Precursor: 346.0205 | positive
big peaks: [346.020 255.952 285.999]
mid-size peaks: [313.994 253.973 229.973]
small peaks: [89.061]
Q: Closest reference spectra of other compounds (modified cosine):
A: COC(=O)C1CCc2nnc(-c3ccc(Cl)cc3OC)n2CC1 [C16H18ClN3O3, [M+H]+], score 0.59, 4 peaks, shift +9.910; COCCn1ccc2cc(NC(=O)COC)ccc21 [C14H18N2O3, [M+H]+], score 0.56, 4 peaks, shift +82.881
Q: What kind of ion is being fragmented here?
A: [M+H]+
Q: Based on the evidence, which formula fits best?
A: C12H13BrFN3O3
Q: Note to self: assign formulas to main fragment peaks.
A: 313.994 C11H10BrFN3O2+; 285.999 C10H10BrFN3O+; 255.952 C8H4BrFN3O+; 253.973 C9H6BrFN3+; 229.973 C7H6BrFN3+
Q: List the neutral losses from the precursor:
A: CH4O (methanol) to 313.994
Q: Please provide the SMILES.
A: COCC(OC)C(=O)Nc1nc2cc(Br)c(F)cc2[nH]1
Q: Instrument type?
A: Bruker timsTOF Pro 2
Q: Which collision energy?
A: 20 eV
Q: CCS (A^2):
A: 171.3
